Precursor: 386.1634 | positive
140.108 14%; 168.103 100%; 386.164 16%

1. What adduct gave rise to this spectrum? [M+H]+
2. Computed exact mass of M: 385.1557
3. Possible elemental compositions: C21H24ClN3O2 (+1.1 ppm), C15H29Cl2N3O4 (+6.8 ppm), C13H25F2N5O4S (-8.8 ppm), C21H23NO6 (+9.3 ppm), C19H25F2NO3S (+9.9 ppm); 84 CHNOPSFCl formulas within 10 ppm
4. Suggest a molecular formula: C21H24ClN3O2
5. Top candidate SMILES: O=C(CN1CCCCCCC1=O)NC(c1cccc(Cl)c1)c1ccccn1
6. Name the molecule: N-[(3-chlorophenyl)(pyridin-2-yl)methyl]-2-(2-oxoazocan-1-yl)acetamide
7. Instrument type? Bruker timsTOF Pro 2
8. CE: 20 eV
9. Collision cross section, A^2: 193.0
